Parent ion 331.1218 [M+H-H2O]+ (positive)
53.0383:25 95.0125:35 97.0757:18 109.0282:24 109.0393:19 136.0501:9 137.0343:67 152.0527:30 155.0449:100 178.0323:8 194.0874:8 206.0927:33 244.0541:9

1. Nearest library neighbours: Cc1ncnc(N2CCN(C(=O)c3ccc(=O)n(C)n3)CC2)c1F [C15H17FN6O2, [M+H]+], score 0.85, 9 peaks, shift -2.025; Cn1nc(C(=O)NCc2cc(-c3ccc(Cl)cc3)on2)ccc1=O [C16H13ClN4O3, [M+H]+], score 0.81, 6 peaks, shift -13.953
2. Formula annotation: C16H20N4O3S
3. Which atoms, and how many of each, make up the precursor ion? C16H19N4O2S+
4. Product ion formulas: 206.0927 C10H12N3O2+, 152.0527 C8H10NS+, 137.0343 C6H5N2O2+, 109.0393 C5H5N2O+, 53.0383 C4H5+
5. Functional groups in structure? amide; alcohol; tertiary amine; piperazine; thiophene
6. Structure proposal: Cn1nc(C(=O)N2CCN(CC(O)c3cccs3)CC2)ccc1=O
7. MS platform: Orbitrap ID-X
8. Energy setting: 60% (normalized)
